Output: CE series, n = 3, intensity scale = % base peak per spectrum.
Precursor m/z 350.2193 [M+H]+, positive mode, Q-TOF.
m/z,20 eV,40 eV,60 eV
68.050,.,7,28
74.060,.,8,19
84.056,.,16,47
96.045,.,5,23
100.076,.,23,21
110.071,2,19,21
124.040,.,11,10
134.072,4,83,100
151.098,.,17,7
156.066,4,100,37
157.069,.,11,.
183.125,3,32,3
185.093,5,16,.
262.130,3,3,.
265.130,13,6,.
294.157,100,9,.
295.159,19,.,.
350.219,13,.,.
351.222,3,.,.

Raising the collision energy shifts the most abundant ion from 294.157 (C13H20N5O3+) to 134.072 (C7H8N3+).
fragments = 294.157 C13H20N5O3+; 265.130 C12H17N4O3+; 185.093 C8H13N2O3+; 183.125 C8H15N4O+; 156.066 C7H10NO3+; 151.098 C7H11N4+; 134.072 C7H8N3+; 124.040 C6H6NO2+
formula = C17H27N5O3
smiles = COC1CC(c2nc(C)n[nH]2)N(C(=O)C2CC(=O)N(C(C)(C)C)C2)C1
